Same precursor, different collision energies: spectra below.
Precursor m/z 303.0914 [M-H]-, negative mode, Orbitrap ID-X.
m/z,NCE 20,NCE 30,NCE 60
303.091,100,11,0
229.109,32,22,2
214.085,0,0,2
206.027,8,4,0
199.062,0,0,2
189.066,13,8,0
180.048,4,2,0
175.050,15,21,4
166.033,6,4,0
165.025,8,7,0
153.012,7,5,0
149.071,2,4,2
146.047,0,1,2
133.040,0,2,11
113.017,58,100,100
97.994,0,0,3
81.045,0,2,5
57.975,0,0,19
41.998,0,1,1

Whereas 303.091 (C14H15N4O2S-) is the most intense fragment under gentle conditions, 113.017 (C4H5N2S-) prevails under harsh ones.
fragments	189.066 C10H9N2O2-; 175.050 C9H7N2O2-; 133.040 C7H5N2O-; 113.017 C4H5N2S-; 57.975 CNS-
formula	C14H16N4O2S
smiles	c1cc(NC(=O)CSc2nccn2C)ccc1NC(C)=O
